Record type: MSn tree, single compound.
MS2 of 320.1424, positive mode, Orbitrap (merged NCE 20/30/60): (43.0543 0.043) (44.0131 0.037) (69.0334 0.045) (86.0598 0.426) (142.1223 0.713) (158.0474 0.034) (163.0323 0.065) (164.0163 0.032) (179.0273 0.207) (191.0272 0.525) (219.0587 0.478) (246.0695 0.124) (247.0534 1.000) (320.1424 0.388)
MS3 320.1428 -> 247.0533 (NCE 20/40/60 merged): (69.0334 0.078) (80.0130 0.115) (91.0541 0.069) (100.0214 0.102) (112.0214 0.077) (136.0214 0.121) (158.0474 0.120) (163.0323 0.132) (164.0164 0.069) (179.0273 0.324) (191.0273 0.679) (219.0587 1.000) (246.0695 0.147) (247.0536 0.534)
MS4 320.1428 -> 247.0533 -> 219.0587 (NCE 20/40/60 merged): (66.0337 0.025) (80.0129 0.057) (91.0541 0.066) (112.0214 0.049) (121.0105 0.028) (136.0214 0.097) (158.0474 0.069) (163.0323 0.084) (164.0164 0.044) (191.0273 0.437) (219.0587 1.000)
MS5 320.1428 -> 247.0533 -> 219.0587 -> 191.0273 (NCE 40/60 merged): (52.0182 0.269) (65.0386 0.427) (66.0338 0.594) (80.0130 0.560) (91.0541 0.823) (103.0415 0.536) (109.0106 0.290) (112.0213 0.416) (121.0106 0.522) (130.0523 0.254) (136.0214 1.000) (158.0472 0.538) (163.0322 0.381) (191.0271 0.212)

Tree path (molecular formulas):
C16H22N3O2S+ -(C4H11N)-> C12H11N2O2S+ -(CO)-> C11H11N2OS+ -(C2H4)-> C9H7N2OS+
- How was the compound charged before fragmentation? [M+H]+
- Molecular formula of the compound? C16H21N3O2S
- What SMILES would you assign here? CCC(C)NC(=O)CCCn1nc(-c2cccs2)ccc1=O
